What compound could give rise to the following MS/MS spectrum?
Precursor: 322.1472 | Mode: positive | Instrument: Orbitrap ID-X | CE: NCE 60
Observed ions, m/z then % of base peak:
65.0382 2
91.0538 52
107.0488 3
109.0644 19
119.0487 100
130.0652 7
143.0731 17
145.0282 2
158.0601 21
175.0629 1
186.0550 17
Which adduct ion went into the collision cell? [M+H]+
Formula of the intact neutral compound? C17H23NO3S
What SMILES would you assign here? Cc1ccccc1C(=O)N1CC(S(=O)(=O)C2CCCCC2)C1
